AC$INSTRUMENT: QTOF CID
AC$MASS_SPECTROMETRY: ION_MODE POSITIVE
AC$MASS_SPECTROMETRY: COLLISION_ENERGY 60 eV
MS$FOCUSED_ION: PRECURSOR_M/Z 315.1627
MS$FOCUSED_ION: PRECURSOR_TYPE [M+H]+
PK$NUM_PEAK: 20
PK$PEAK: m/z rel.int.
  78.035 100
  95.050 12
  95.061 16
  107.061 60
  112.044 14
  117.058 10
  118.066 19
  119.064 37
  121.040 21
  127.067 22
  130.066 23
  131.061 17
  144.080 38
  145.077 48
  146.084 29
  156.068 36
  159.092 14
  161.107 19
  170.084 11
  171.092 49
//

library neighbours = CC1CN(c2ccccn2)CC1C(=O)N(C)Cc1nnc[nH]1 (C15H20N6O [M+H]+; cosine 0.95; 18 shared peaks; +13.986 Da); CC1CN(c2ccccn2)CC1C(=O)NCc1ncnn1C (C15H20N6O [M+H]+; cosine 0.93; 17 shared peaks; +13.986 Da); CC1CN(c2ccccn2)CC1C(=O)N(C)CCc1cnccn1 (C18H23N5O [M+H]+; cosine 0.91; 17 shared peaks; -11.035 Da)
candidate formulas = C14H20F2N4O2 (0.0 ppm), C15H24FN2O2P (-1.7 ppm), C11H27ClN4O2S (+3.5 ppm), C17H19FN4O (+3.6 ppm); 34 CHNOPSFCl formulas within 10 ppm
formula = C17H19FN4O
precursor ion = C17H20FN4O+
groups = amide, pyridine, pyrrolidine, aryl fluoride
smiles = CC1CN(c2ccccn2)CC1C(=O)N(C)c1ncccc1F
name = (3S,4S)-N-(3-fluoropyridin-2-yl)-N,4-dimethyl-1-(pyridin-2-yl)pyrrolidine-3-carboxamide
